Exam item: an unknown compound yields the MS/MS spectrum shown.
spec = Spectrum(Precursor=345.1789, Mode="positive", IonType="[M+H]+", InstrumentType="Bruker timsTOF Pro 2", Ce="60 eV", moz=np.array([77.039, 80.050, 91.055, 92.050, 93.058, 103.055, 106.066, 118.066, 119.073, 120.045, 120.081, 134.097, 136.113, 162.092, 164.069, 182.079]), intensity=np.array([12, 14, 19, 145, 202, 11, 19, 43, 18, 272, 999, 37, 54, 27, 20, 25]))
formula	C17H23F3N2O2
groups	amide, alcohol, pyridine, piperidine, trifluoromethyl
smiles	CC(C)C(C(=O)N1CCC(CO)(C(F)(F)F)CC1)c1cccnc1
